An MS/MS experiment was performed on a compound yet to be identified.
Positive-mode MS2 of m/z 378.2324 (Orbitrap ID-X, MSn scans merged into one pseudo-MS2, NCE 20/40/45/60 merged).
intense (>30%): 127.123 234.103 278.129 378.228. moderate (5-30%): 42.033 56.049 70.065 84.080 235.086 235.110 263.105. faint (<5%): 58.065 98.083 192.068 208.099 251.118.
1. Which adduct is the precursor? [M+H]+
2. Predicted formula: C19H31N5OS
3. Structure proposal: Cc1nnc(N2CCC(OCC#CCN3CCN(C(C)C)CC3)CC2)s1
